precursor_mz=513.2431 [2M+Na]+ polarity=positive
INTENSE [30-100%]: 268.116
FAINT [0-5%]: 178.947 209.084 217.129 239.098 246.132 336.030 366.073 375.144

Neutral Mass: 245.1277
Formula: C12H15N5O
Smiles: CCC(N)C(=O)Nc1cnn(-c2ccccn2)c1
Name: (2R)-2-amino-N-[1-(pyridin-2-yl)-1H-pyrazol-4-yl]butanamide
Instrument: Bruker timsTOF Pro 2
Collision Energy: 20/40/60 eV combined
